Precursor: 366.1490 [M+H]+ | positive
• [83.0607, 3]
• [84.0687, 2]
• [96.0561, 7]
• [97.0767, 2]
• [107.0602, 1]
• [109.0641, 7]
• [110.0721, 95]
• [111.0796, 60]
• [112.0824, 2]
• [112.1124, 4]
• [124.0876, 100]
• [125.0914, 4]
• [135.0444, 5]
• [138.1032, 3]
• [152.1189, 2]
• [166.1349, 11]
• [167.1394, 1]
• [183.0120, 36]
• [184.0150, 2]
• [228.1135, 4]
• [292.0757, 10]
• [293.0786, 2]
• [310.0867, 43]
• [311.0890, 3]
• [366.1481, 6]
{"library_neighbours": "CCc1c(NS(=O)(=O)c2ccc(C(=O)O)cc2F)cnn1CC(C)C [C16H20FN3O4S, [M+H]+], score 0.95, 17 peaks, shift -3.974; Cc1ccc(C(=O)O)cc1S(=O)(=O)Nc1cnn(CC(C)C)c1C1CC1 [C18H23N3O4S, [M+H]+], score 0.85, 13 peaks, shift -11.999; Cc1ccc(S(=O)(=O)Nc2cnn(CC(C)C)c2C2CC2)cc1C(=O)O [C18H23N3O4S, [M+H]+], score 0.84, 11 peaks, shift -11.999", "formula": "C17H23N3O4S", "precursor_ion": "C17H24N3O4S+", "fragments": "310.0867 C13H16N3O4S+, 292.0757 C13H14N3O3S+, 183.0120 C8H7O3S+, 166.1349 C9H16N3+, 135.0444 C8H7O2+, 124.0876 C6H10N3+, 110.0721 C5H8N3+, 109.0641 C7H9O+", "neutral_losses": "C4H8 (butene) to 310.0867", "groups": "carboxylic acid; sulfonamide; benzene ring; pyrazole", "smiles": "CCc1c(NS(=O)(=O)c2ccc(C(=O)O)c(C)c2)cnn1CC(C)C", "instrument": "Bruker timsTOF Pro 2", "collision_energy": "40 eV", "ccs": "189.7"}
